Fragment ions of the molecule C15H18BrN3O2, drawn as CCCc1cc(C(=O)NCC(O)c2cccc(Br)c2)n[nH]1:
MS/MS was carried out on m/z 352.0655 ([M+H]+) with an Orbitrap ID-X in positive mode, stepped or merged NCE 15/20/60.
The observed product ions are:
[67.0289:24] | [126.0423:45] | [137.0710:136] | [155.0814:1000] | [334.0547:335]
